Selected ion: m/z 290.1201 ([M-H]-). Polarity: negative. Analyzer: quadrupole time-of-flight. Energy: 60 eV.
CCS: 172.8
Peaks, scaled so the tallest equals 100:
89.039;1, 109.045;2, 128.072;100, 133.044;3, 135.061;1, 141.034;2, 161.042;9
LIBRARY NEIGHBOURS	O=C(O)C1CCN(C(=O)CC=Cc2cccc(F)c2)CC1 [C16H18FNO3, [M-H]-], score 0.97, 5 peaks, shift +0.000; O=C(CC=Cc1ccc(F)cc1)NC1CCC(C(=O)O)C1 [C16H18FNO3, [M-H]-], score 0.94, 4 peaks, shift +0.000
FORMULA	C16H18FNO3
FRAGMENTS	161.042 C10H6FO-; 133.044 C9H6F-; 128.072 C6H10NO2-
GROUPS	carboxylic acid, amide, benzene ring, piperidine, aryl fluoride
SMILES	c1(F)cccc(C=CCC(=O)N2CCCCC2C(=O)O)c1
